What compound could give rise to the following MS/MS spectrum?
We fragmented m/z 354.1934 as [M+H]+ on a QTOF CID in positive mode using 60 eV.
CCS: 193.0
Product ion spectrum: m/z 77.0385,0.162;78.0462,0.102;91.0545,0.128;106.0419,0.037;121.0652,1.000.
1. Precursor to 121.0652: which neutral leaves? C11H15N5O
2. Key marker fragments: 121.0652 = methoxybenzyl, 91.0545 = benzyl/tropylium, 77.0385 = phenyl
3. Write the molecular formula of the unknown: C19H23N5O2
4. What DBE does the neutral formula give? 11
5. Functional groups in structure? methoxy; nitrile; urea; benzene ring; piperidine; pyrazole
6. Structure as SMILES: COc1ccc(Cn2ccc(NC(=O)N3CCC(C)(C#N)CC3)n2)cc1
